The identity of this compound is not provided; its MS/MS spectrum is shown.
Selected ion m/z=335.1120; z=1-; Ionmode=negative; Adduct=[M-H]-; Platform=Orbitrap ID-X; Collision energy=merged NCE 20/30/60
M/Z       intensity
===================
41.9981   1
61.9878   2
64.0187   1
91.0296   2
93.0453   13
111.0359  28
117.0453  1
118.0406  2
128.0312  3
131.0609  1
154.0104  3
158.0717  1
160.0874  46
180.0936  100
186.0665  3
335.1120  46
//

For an [M-H]- ion, the uncharged species has mass 335.1120 + 1.0073 = 336.1193 Da.
Within 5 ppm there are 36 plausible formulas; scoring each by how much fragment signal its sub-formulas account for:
C10H17FN6O6 -0.3 ppm, 98%
C16H15F3N4O -1.5 ppm, 99%
C11H21N4O6P -1.8 ppm, 98%
C13H16F4N4O2 -4.9 ppm, 98%
With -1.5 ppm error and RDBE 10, C16H15F3N4O fits the fragments better than the alternatives.
Product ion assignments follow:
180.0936 C9H11FN3-, loss of C7H3F2NO
160.0874 C9H10N3-, loss of C7H4F3NO
128.0312 C6H4F2N-, loss of C10H10FN3O
111.0359 C5H4FN2-, loss of C11H10F2N2O
93.0453 C5H5N2-, loss of C11H9F3N2O
These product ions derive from O=C(Nc1cc(F)cc(F)c1)N1CCN(c2ncccc2F)CC1, molecular formula C16H15F3N4O.
